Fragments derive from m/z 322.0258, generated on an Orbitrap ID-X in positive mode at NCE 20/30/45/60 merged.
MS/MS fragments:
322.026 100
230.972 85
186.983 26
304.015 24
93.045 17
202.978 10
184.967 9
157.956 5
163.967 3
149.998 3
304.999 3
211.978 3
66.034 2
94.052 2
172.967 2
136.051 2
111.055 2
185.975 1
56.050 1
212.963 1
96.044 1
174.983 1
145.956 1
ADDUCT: [M+H]+
FORMULA: C13H9Cl2N5O
SMILES: O=C(NNc1ccccn1)c1cn2cc(Cl)cc(Cl)c2n1
NAME: 6,8-dichloro-N'-(2-pyridinyl)imidazo[1,2-a]pyridine-2-carbohydrazide
